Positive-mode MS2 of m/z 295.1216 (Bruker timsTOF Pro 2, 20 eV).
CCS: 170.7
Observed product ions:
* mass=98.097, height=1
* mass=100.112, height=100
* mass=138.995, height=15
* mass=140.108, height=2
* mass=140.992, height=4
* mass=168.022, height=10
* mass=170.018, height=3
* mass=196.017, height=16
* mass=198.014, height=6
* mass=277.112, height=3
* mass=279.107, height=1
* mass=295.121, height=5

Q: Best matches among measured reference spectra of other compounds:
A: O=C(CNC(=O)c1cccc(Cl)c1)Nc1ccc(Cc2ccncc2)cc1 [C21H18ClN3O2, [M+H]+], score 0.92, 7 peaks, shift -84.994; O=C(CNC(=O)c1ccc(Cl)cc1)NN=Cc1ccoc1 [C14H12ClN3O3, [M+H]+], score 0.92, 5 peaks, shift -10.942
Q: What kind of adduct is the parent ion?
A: [M+H]+
Q: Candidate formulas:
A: C15H19ClN2O2 (+2.8 ppm), C21H14N2 (-4.7 ppm), C16H14N4O2 (+9.0 ppm); 33 CHNOPSFCl formulas within 10 ppm
Q: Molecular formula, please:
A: C15H19ClN2O2
Q: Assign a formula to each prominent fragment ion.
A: 277.112 C15H18ClN2O+; 196.017 C9H7ClNO2+; 168.022 C8H7ClNO+; 138.995 C7H4ClO+; 100.112 C6H14N+
Q: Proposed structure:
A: O=C(NCC(=O)N1CCCCCC1)c1ccc(Cl)cc1
